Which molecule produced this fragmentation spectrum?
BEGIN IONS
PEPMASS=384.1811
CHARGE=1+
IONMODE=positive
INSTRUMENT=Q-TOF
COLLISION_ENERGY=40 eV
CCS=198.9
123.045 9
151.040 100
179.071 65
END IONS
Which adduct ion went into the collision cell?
[M+H]+
Calculate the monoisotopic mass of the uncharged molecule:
383.1733
Q: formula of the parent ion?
C22H26NO5+
Give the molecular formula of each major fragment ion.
179.071 C10H11O3+; 151.040 C8H7O3+; 123.045 C7H7O2+
Q: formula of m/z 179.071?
C10H11O3+
Which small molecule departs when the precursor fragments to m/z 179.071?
C12H15NO2
Formula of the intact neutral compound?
C22H25NO5
Rings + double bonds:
11
Functional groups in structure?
carboxylic acid; amide; methoxy; benzene ring; piperidine
Output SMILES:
CCOc1ccc(C(=O)N2CCC(C(=O)O)(c3ccccc3)CC2)cc1OC
Any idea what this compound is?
1-(4-ethoxy-3-methoxybenzoyl)-4-phenylpiperidine-4-carboxylic acid
